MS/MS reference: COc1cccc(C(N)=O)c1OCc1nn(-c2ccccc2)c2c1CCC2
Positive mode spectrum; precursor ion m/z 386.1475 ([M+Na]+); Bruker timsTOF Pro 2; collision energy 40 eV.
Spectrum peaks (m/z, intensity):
370.1183   8
338.1093   15
197.1079   62
189.0404   100
182.0103   21
174.0151   13
92.0505   8
CCS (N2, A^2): 261.6
